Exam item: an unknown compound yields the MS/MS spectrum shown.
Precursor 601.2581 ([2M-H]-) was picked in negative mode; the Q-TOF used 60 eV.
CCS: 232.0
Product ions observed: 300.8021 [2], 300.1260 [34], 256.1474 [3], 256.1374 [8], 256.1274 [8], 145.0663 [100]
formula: C17H19NO4
groups: carboxylic acid; amide; benzene ring; pyrrolidine; furan
smiles: Cc1c(C(=O)N2CCC(C)(C(=O)O)C2)oc2c(C)cccc12
